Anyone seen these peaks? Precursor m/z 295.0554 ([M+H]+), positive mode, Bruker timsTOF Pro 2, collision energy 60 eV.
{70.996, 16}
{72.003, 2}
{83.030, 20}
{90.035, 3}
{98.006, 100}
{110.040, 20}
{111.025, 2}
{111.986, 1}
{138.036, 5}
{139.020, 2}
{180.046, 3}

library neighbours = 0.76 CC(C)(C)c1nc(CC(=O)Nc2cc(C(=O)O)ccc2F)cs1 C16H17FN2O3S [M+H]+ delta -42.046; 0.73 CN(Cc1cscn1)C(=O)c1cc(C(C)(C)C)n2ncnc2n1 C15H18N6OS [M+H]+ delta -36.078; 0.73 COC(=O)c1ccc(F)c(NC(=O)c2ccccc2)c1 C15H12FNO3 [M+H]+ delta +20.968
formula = C13H11FN2O3S
smiles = CC(=O)Nc1ccc(F)c(C(=O)OCc2cncs2)c1
